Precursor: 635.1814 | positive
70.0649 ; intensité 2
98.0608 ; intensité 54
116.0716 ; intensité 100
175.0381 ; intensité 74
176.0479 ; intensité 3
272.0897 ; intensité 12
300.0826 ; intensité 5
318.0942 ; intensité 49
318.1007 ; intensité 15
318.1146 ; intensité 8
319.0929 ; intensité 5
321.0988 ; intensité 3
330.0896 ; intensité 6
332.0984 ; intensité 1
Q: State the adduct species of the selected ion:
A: [2M+H]+
Q: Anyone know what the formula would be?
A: C14H14F3NO4
Q: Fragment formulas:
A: 318.0942 C14H15F3NO4+, 116.0716 C5H10NO2+, 98.0608 C5H8NO+
Q: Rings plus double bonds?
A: 7
Q: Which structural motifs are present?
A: carboxylic acid; amide; benzene ring; pyrrolidine; trifluoromethyl
Q: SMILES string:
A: O=C(O)C1CCN(C(=O)Cc2ccc(OC(F)(F)F)cc2)C1
Q: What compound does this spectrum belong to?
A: 1-{2-[4-(trifluoromethoxy)phenyl]acetyl}pyrrolidine-3-carboxylic acid
Q: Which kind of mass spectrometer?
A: Bruker timsTOF Pro 2
Q: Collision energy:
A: 60 eV
Q: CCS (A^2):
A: 233.1
